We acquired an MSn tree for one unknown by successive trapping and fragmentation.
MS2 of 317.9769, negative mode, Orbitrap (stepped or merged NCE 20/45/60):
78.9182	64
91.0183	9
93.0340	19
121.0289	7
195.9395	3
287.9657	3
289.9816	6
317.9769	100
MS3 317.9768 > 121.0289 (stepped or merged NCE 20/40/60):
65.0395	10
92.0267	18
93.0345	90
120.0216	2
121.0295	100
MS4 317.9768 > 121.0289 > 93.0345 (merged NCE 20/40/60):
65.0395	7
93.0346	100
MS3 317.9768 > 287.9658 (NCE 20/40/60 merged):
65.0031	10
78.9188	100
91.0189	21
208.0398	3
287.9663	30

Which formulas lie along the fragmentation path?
C14H9BrNO3- -(C7H4BrNO)-> C7H5O2- -(CO)-> C6H5O-
C14H9BrNO3- -(CH2O)-> C13H7BrNO2-
What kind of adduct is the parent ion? [M-H]-. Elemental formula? C14H10BrNO3. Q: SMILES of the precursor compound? c12ccc(C(=O)Nc3cccc(Br)c3)cc1OCO2. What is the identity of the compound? N-(3-bromophenyl)-1,3-benzodioxole-5-carboxamide.
